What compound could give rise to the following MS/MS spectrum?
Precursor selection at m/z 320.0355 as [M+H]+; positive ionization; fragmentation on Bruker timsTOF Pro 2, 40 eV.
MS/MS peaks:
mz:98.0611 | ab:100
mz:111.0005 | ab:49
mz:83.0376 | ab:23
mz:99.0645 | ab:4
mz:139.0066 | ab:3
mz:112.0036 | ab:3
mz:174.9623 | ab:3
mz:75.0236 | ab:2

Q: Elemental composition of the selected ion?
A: C12H15ClNO5S+
Q: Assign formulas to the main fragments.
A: 111.0005 C6H4Cl+; 98.0611 C5H8NO+; 83.0376 C4H5NO+
Q: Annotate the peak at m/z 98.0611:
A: C5H8NO+
Q: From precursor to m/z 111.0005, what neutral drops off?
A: C6H11NO5S
Q: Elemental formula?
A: C12H14ClNO5S
Q: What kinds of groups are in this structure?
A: carboxylic acid; methoxy; sulfonamide; benzene ring; pyrrolidine; aryl chloride
Q: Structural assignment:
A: COC1(C(=O)O)CCN(S(=O)(=O)c2cccc(Cl)c2)C1
